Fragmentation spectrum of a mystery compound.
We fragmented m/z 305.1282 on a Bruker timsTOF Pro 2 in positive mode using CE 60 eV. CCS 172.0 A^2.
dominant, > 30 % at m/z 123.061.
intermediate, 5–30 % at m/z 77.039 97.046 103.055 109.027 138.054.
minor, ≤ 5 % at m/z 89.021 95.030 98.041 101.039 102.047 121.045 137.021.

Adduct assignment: [M+H]+
Neutral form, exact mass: 304.1199
Precursor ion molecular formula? C14H17F4N2O+
Main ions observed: 138.054 C5H7F3N+, 109.027 C4H4F3+, 89.021 C4H3F2+
Calculated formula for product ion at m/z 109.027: C4H4F3+
Name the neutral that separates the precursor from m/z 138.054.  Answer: C9H10FNO
Which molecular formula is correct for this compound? C14H16F4N2O
What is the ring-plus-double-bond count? 6
Moieties: amide; secondary amine; benzene ring; pyrrolidine; trifluoromethyl; aryl fluoride
Write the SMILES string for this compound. Cc1cc(CNC(=O)C2CNCC2C(F)(F)F)ccc1F
